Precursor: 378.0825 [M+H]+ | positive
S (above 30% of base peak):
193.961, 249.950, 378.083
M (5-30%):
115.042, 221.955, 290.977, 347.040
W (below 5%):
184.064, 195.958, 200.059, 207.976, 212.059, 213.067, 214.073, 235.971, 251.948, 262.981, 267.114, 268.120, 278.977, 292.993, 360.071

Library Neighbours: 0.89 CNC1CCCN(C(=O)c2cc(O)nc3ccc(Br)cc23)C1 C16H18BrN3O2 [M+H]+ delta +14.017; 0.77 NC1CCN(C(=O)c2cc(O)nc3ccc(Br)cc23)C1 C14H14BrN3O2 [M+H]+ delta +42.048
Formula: C17H20BrN3O2
Smiles: c1c(O)nc2ccc(Br)cc2c1C(=O)N1CCCC(CNC)C1
Instrument: Bruker timsTOF Pro 2
Collision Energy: stepped 20/40/60 eV
Ccs: 184.5
